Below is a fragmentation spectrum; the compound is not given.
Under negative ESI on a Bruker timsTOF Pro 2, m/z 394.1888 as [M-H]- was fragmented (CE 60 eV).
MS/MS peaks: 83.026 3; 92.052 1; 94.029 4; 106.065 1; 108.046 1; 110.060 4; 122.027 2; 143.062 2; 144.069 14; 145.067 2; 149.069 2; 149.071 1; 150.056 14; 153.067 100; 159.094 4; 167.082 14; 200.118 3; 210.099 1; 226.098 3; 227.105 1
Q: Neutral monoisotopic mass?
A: 395.1957
Q: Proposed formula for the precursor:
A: C21H24N5O3-
Q: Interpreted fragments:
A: 167.082 C8H11N2O2-, 153.067 C7H9N2O2-, 150.056 C8H8NO2-
Q: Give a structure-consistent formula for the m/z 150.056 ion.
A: C8H8NO2-
Q: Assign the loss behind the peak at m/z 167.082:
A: C13H13N3O
Q: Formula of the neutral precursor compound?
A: C21H25N5O3
Q: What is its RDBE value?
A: 12
Q: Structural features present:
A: amide, imide, urea, benzene ring, pyrazole
Q: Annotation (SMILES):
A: Cc1ccc(-n2nc(C)c(NC(=O)CN3C(=O)NC4(CCCC4)C3=O)c2C)cc1
